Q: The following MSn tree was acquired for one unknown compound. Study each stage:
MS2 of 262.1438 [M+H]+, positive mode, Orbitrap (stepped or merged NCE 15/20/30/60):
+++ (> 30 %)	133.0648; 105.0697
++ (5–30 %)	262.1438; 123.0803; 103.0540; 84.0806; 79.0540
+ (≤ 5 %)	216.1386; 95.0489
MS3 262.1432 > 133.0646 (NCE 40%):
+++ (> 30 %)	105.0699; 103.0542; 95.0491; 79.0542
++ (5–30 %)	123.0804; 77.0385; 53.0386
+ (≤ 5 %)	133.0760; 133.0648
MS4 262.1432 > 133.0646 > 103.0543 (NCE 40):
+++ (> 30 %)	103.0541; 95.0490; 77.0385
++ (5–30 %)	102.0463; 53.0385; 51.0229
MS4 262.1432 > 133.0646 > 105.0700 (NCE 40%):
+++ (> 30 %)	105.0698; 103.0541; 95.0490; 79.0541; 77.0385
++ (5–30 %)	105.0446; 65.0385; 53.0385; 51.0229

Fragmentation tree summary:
C15H20NO3+ -(C6H11NO2)-> C9H9O+ -(CH2O)-> C8H7+
C15H20NO3+ -(C6H11NO2)-> C9H9O+ -(CO)-> C8H9+
formula: C15H19NO3
smiles: Cc1cc(C)cc(C(=O)N2CCCCC2C(=O)O)c1
name: 1-(3,5-DIMETHYLBENZOYL)PIPERIDINE-2-CARBOXYLIC ACID
